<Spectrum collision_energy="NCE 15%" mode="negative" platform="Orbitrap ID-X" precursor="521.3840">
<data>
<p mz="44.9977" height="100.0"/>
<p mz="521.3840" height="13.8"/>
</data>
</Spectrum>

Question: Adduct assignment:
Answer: [M+HCOO]-
Question: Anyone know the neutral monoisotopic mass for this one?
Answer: 476.3866
Question: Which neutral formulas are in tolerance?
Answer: C30H52O4 (-1.6 ppm), C28H51F3O2 (+3.5 ppm), C21H46F2N10 (-3.6 ppm), C27H53FO5 (-4.0 ppm), C31H48N4 (-4.4 ppm); 12 CHNOPSFCl formulas within 5 ppm
Question: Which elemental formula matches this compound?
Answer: C30H52O4
Question: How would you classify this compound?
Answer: Lipids and lipid-like molecules > Prenol lipids > Triterpenoids
Question: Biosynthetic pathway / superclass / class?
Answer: Terpenoids > Triterpenoids > Dammarane and Protostane triterpenoids
Question: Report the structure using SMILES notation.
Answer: CC(C)=CCCC(C)(O)C1CCC2(C)C1C(O)CC1C3(C)CCC(O)C(C)(C)C3C(O)CC12C
Question: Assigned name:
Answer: Protopanaxatriol
